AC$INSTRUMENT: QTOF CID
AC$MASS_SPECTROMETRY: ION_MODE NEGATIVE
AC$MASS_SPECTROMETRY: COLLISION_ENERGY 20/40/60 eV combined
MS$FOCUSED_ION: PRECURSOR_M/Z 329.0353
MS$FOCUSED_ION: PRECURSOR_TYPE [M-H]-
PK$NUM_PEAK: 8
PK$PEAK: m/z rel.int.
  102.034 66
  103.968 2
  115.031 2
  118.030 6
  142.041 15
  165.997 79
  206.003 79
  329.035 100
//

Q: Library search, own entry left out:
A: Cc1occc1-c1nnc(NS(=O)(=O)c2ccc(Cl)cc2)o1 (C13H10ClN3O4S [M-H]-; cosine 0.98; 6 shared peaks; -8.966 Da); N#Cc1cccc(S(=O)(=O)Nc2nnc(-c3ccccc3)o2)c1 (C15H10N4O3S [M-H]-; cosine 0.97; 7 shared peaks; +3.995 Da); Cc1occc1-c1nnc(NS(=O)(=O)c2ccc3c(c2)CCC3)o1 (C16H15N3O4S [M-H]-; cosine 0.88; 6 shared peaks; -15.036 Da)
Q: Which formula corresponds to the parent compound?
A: C14H10N4O4S
Q: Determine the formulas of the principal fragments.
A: 206.003 C8H4N3O2S-, 165.997 C7H4NO2S-, 102.034 C7H4N-
Q: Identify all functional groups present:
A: nitrile; sulfonamide; benzene ring; furan
Q: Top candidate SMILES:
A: Cc1occc1-c1nnc(NS(=O)(=O)c2cccc(C#N)c2)o1
